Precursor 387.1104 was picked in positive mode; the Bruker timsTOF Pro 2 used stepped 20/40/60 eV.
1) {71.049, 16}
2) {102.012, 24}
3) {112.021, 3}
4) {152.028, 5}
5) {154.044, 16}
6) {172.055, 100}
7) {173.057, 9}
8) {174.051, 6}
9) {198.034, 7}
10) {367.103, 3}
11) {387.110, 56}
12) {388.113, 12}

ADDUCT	[M+H]+
CANDIDATE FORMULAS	C16H17F3N4O2S (+1.8 ppm), C23H18ClF3 (-4.6 ppm), C11H15F5N8S (-7.6 ppm), C12H22N2O10S (+9.3 ppm); 169 CHNOPSFCl formulas within 10 ppm
FORMULA	C16H17F3N4O2S
FRAGMENTS	152.028 C6H6N3S+; 102.012 C2H4N3S+; 71.049 C4H7O+
SMILES	O=C(NCCc1ccc(C(F)(F)F)cc1)Nc1nnc(C2CCCO2)s1
